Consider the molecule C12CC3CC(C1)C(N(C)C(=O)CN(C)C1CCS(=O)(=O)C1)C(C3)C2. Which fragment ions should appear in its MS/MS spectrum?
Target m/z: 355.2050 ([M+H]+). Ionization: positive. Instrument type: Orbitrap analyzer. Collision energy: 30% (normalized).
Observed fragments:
162.058 Th / 1.000, 135.117 Th / 0.144, 221.096 Th / 0.120, 355.205 Th / 0.044
